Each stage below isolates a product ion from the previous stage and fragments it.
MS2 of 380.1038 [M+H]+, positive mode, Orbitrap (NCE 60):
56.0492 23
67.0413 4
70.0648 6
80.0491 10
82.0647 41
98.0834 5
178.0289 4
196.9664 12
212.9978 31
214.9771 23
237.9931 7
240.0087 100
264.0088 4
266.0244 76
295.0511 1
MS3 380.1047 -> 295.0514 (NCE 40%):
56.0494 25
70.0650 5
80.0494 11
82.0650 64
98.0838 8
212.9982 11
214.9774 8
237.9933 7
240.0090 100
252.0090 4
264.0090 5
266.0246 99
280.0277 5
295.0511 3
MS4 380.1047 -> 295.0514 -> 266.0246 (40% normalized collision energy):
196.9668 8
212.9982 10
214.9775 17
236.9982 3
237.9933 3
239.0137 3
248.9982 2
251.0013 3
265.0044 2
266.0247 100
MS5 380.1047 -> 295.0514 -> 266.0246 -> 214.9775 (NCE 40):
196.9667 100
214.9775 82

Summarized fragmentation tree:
C17H20Cl2N5O+ -(C4H7NO)-> C13H13Cl2N4+ -(CH3N)-> C12H10Cl2N3+
FORMULA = C17H19Cl2N5O
SMILES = O=C(CN1CCN(c2cnc3cc(Cl)c(Cl)cc3n2)CC1)NC1CC1
